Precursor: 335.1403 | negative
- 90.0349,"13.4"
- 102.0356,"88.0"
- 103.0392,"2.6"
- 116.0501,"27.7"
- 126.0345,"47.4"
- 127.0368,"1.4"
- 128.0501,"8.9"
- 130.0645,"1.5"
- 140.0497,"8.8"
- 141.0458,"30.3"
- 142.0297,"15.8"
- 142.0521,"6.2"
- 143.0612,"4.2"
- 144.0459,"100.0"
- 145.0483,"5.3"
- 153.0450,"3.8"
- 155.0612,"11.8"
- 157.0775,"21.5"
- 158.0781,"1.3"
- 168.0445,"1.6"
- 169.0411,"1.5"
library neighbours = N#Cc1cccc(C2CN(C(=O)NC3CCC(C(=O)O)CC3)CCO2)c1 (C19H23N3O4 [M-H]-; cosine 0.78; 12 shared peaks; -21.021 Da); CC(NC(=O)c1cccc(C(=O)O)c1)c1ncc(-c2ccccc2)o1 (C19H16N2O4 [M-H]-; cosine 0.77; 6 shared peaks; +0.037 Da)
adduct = [M-H]-
formula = C20H20N2O3
fragments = 144.0459 C9H6NO-; 126.0345 C9H4N-; 102.0356 C7H4N-
rdbe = 12
groups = amide; phenol; nitrile; benzene ring; morpholine
smiles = N#Cc1cccc(C2CN(C(=O)CCc3ccc(O)cc3)CCO2)c1
instrument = Bruker timsTOF Pro 2
collision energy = 60 eV
ccs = 179.7
